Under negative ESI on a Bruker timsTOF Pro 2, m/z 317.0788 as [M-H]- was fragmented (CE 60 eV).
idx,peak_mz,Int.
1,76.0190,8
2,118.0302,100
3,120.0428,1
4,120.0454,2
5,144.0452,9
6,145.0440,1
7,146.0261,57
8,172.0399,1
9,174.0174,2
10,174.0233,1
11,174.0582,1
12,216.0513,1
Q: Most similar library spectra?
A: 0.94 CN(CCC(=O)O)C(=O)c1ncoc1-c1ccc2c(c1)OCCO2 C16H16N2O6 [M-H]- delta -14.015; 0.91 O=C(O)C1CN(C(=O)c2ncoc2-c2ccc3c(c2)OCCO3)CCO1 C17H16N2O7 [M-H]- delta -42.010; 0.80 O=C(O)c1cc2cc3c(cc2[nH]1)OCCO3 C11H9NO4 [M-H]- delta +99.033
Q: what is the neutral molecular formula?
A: C15H14N2O6
Q: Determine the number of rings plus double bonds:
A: 10
Q: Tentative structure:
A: CC(NC(=O)c1ncoc1-c1ccc2c(c1)OCCO2)C(=O)O
